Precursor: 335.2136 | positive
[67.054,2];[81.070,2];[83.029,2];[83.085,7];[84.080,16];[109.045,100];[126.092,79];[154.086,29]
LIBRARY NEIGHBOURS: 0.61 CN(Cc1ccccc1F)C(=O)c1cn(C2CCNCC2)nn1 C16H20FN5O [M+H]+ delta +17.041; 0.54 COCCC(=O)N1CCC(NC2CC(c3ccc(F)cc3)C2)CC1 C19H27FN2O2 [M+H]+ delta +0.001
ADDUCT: [M+H]+
NEUTRAL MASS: 334.2057
FORMULA: C19H27FN2O2
FRAGMENTS: 154.086 C8H12NO2+, 126.092 C7H12NO+, 109.045 C7H6F+, 84.080 C5H10N+, 83.085 C6H11+
RDBE: 7
SMILES: CC(C)(C)NC(=O)CC1(C(=O)NCc2ccc(F)cc2)CCCC1
INSTRUMENT: Bruker timsTOF Pro 2
COLLISION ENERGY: 40 eV
CCS: 187.6
